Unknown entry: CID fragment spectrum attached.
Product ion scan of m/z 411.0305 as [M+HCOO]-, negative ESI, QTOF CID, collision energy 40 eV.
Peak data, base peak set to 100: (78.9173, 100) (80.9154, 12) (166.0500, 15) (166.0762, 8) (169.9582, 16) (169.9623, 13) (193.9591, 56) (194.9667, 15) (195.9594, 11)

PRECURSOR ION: C15H16BrN4O5-
FORMULA: C14H15BrN4O3
RDBE: 9
SMILES: O=C(NC1(CO)CCOC1)c1cn(-c2ccccc2Br)nn1
